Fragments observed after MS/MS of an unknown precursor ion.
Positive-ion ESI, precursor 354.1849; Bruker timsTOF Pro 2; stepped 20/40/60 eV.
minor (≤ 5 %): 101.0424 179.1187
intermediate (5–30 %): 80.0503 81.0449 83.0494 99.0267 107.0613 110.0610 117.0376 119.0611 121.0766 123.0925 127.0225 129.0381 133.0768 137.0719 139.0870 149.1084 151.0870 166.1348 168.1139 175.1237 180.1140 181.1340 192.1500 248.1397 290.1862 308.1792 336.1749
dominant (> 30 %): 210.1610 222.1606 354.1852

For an [M+H]+ ion, the uncharged species has mass 354.1849 - 1.0073 = 353.1776 Da.
Exam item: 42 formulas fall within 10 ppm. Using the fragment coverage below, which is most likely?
C17H27N3O3S +0.9 ppm, 100%
C11H28N7O2PS +3.8 ppm, 94%
C10H24FN9O2S +5.2 ppm, 95%
C15H26F3N3OS +7.8 ppm, 92%
C13H23N9OS +8.5 ppm, 94%
Fragment-based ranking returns C17H27N3O3S; error = +0.9 ppm, RDBE = 6.
Fragment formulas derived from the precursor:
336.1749 C17H26N3O2S+, loss of water (H2O)
222.1606 C12H20N3O+, loss of C5H8O2S
210.1610 C11H20N3O+, loss of C6H8O2S
181.1340 C10H17N2O+, loss of C7H11NO2S
133.0768 C8H9N2+, loss of C9H19NO3S
121.0766 C7H9N2+, loss of C10H19NO3S
117.0376 C5H9OS+, loss of C12H19N3O2
107.0613 C6H7N2+, loss of C11H21NO3S
99.0267 C5H7S+, loss of C12H21N3O3
Correct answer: CC(C)n1cc(C2CN(C(=O)C3(O)CCSCC3)CC2CO)cn1 with formula C17H27N3O3S
